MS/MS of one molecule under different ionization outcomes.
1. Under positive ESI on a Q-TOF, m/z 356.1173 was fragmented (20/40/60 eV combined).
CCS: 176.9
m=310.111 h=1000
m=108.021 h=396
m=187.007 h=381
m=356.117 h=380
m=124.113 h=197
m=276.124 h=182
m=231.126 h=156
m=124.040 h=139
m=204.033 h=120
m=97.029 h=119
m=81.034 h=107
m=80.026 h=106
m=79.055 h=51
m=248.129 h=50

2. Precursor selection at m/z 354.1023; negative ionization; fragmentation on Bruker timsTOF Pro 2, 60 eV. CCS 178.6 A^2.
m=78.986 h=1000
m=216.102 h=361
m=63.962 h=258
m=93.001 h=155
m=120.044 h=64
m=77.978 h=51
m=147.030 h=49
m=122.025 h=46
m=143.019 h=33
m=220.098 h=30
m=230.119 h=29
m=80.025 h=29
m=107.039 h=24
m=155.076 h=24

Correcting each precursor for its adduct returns 355.1100 from 356.1173 as [M+H]+; 355.1096 from 354.1023 as [M-H]-.
Formula: C16H21NO6S
Fragments: from the [M+H]+ precursor, 310.111 C15H20NO4S+, 276.124 C15H18NO4+, 187.007 C7H7O4S+, 124.113 C8H14N+, 108.021 C6H4O2+
Smiles: CS(=O)(=O)Cc1ccc(C(=O)N2C(C(=O)O)CC3CCCCC32)o1
Name: 1-[5-(methanesulfonylmethyl)furan-2-carbonyl]-octahydro-1H-indole-2-carboxylic acid
